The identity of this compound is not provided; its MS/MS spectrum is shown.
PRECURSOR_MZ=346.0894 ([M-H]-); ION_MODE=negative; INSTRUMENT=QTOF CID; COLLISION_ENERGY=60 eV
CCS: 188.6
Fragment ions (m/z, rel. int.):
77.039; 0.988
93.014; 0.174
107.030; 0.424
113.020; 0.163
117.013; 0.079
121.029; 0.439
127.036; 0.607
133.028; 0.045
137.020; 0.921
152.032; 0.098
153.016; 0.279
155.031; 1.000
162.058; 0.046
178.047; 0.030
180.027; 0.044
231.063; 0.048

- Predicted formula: C18H15F2NO4
- Resolved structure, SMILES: O=C(O)c1cccc(C(=O)N2CCOC(c3ccc(F)c(F)c3)C2)c1
- Name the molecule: 3-[2-(3,4-difluorophenyl)morpholine-4-carbonyl]benzoic acid
